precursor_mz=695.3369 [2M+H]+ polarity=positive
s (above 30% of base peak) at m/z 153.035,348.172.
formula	C18H22FN3O3
fragments	348.172 C18H23FN3O3+, 153.035 C8H6FO2+
smiles	c1(C2CN(C(=O)c3c(F)cccc3OC)CC2COC)cnn(C)c1
instrument	Bruker timsTOF Pro 2
collision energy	20/40/60 eV combined
ccs	269.3
